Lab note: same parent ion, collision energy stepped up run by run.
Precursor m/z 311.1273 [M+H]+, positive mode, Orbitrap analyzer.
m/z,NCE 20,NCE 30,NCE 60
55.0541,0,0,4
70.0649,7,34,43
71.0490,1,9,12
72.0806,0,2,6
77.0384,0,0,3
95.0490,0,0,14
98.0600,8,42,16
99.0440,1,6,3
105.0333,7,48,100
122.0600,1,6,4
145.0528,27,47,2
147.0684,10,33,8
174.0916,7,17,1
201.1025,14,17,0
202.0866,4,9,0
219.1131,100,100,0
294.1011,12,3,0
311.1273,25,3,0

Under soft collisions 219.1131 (C12H15N2O2+) leads; under hard collisions 105.0333 (C7H5O+) leads.
{"formula": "C14H19ClN4O2", "class": "Benzene and substituted derivatives / Benzoic acids and derivatives", "name": "Cl-amidine", "smiles": "NC(=O)C(CCCN=C(N)CCl)NC(=O)c1ccccc1"}
